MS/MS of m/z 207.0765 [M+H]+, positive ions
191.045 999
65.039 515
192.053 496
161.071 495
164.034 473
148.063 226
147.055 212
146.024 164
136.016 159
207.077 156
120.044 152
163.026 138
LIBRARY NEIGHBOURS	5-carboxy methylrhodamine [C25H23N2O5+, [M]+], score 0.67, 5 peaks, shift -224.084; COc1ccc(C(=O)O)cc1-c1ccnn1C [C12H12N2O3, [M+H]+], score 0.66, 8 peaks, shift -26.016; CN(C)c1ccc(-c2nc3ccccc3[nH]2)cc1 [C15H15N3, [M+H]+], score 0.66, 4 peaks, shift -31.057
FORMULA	C10H10N2O3
FRAGMENTS	192.053 C9H8N2O3+; 191.045 C9H7N2O3+; 161.071 C9H9N2O+
SMILES	CN(C)c1nc2cc(C(=O)O)ccc2o1
INSTRUMENT	Orbitrap ID-X
COLLISION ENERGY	60% (normalized)
